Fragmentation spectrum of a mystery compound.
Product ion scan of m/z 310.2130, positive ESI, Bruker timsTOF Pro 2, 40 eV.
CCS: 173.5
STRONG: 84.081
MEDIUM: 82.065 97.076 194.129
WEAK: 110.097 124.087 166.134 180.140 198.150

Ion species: [M+H]+
Give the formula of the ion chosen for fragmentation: C16H28N3O3+
Neutral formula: C16H27N3O3
functional_groups: alcohol; tertiary amine; pyrrolidine
Which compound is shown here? 4-methyl-3-{1-[(3-propyl-1,2,4-oxadiazol-5-yl)methyl]pyrrolidin-2-yl}oxan-4-ol
Inferred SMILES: C1(C2COCCC2(C)O)CCCN1Cc1nc(CCC)no1
